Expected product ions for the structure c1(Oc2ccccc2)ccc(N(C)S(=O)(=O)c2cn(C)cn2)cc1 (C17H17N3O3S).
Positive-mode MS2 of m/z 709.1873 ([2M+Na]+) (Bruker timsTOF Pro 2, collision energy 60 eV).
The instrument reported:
95.0602 ; intensité 86 / 104.0351 ; intensité 16 / 105.0425 ; intensité 100 / 137.0714 ; intensité 31 / 169.0043 ; intensité 6 / 198.0930 ; intensité 44 / 199.0907 ; intensité 5 / 220.0516 ; intensité 9 / 366.0881 ; intensité 69
CCS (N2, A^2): 253.5
